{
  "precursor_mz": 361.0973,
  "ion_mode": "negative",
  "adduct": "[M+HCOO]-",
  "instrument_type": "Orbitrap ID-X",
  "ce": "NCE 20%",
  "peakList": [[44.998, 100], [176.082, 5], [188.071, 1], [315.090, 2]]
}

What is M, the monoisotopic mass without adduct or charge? 316.0994. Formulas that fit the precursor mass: C15H16N4O2S (-0.9 ppm), C12H14F2N4O4 (+2.5 ppm), C23H12N2 (-3.0 ppm), C8H19ClFN6O2P (+3.6 ppm); 28 CHNOPSFCl formulas within 5 ppm. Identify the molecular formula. C15H16N4O2S. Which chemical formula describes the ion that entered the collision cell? C16H17N4O4S-. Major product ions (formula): 176.082 C9H10N3O-. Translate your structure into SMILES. Cn1nccc1-c1ccc(CNC(=O)NCc2cccs2)o1.
